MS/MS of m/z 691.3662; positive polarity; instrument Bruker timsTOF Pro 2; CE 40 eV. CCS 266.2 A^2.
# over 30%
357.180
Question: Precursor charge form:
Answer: [2M+Na]+
Question: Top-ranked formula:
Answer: C18H26N2O4
